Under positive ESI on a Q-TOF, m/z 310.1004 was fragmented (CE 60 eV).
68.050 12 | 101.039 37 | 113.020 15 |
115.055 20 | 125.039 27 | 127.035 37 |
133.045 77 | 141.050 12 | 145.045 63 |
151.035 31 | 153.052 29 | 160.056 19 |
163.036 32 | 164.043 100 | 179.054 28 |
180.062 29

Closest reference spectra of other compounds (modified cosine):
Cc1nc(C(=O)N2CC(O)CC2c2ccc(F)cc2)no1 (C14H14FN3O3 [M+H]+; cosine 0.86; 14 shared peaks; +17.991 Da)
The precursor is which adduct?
[M+H]+
Possible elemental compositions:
C14H13F2N3O3 (+2.0 ppm), C14H16FN3O2S (-5.2 ppm), C10H19ClF3NO4 (-7.6 ppm); 50 CHNOPSFCl formulas within 10 ppm
Formula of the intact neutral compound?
C14H13F2N3O3
What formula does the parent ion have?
C14H14F2N3O3+
Which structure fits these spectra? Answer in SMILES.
c1cc(F)c(F)cc1C1CC(O)CN1C(=O)c1noc(C)n1
